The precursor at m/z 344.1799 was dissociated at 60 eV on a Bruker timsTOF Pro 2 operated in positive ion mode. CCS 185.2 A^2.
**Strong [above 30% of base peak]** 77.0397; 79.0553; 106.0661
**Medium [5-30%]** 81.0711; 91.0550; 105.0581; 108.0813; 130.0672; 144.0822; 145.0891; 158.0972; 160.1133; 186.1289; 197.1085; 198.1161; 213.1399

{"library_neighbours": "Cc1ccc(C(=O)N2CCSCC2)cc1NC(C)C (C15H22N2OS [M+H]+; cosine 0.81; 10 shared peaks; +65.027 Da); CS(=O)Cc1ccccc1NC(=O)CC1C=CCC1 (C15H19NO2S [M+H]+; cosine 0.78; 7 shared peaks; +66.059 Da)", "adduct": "[M+H]+", "candidate_formulas": "C15H28ClF2NO3 (+0.1 ppm), C19H25N3OS (+2.3 ppm), C16H23F2N3O3 (+5.5 ppm); 43 CHNOPSFCl formulas within 10 ppm", "formula": "C19H25N3OS", "precursor_ion": "C19H26N3OS+", "smiles": "C1(C#N)CCCC(Nc2cc(C(=O)N3CCSCC3)ccc2C)C1", "name": "3-{[2-methyl-5-(thiomorpholine-4-carbonyl)phenyl]amino}cyclohexane-1-carbonitrile"}
